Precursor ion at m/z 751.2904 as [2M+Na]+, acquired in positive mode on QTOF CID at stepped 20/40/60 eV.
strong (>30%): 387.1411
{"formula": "C18H19F3N4O"}
